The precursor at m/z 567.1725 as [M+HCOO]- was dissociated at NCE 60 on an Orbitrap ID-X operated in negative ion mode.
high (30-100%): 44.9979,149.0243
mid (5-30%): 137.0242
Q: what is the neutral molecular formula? C25H30O12. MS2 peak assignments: 149.0243 C8H5O3-, 44.9979 CHO2-. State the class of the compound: Tannins. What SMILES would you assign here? COC(=O)c1c(C)cc(OC(=O)c2c(C)cc(OC)cc2OC)cc1OC1OC(CO)C(O)C(O)C1O.
